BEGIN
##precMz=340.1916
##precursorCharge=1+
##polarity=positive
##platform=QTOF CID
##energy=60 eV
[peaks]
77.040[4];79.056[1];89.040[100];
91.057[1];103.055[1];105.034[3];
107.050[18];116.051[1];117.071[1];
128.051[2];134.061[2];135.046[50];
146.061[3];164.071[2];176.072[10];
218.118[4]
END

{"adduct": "[M+H]+", "neutral_mass": "339.1834", "precursor_ion": "C21H26NO3+", "fragments": "218.118 C13H16NO2+; 176.072 C10H10NO2+; 146.061 C9H8NO+; 135.046 C8H7O2+; 107.050 C7H7O+; 89.040 C7H5+; 77.040 C6H5+", "diagnostic_ions": "105.034 = benzoyl, 77.040 = phenyl", "formula": "C21H25NO3", "rdbe": "10", "groups": "amide, alcohol, benzene ring, piperidine", "smiles": "Cc1cccc(C)c1OC1CCN(C(=O)c2cccc(CO)c2)CC1"}
